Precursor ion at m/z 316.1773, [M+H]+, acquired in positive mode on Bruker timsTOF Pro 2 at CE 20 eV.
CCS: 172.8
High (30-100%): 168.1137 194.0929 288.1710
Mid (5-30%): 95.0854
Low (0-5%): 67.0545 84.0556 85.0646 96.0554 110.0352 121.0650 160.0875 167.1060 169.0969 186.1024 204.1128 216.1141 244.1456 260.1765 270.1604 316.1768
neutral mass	315.1695
candidate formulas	C16H21N5O2 (+1.6 ppm), C11H22ClN9 (+4.3 ppm), C8H26ClN9S (-6.4 ppm), C12H27ClFN3O3 (-7.9 ppm), C10H26ClN5O4 (+8.5 ppm); 24 CHNOPSFCl formulas within 10 ppm
formula	C16H21N5O2
fragments	288.1710 C16H22N3O2+; 194.0929 C9H12N3O2+; 168.1137 C8H14N3O+
rdbe	9
groups	amide, pyrazole, alkyne
smiles	C#CCCC1(CCC(=O)Nc2ccnn2CC2CCOC2)N=N1
name	3-[3-(but-3-yn-1-yl)-3H-diazirin-3-yl]-N-{1-[(oxolan-3-yl)methyl]-1H-pyrazol-5-yl}propanamide
